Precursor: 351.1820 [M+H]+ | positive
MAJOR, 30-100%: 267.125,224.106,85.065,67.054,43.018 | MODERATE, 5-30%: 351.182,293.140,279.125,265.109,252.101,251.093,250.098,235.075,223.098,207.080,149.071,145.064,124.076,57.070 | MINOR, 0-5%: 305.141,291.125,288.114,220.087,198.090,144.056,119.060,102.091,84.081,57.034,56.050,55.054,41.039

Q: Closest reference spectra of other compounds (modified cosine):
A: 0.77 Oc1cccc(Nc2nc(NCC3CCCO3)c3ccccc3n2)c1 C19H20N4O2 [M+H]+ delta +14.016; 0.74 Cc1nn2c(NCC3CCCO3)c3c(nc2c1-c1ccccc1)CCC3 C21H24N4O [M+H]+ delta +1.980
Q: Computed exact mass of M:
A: 350.1743
Q: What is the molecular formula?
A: C20H22N4O2
Q: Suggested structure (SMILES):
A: COc1cccc(Nc2nc(NCC3CCCO3)c3ccccc3n2)c1
Q: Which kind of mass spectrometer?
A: Orbitrap ID-X
Q: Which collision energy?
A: 60% (normalized)
